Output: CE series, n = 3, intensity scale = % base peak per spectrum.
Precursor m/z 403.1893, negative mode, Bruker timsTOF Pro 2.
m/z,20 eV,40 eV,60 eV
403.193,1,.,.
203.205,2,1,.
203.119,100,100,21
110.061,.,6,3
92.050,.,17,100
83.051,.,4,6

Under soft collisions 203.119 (C12H15N2O-) leads; under hard collisions 92.050 (C6H6N-) leads.
{"adduct": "[M-H]-", "fragments": "203.119 C12H15N2O-; 92.050 C6H6N-", "formula": "C22H24N6O2", "smiles": "C(=O)(Nc1ccccc1)C1CCCN(C(=O)NCc2ccnc(-n3cccn3)c2)C1", "name": "N3-phenyl-N1-{[2-(1H-pyrazol-1-yl)pyridin-4-yl]methyl}piperidine-1,3-dicarboxamide"}
